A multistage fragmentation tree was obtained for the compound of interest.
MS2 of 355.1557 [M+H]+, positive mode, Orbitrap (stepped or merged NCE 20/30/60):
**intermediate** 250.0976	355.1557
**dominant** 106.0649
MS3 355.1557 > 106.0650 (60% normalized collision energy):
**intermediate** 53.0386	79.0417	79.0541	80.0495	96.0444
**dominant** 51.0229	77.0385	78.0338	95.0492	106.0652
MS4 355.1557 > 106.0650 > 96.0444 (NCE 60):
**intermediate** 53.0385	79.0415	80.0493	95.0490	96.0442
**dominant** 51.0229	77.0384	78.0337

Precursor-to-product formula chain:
C22H19N4O+ -(C15H11N3O)-> C7H8N+
FORMULA: C22H18N4O
SMILES: O=C(NCCc1ccncc1)c1cc(-c2ccccn2)nc2ccccc12
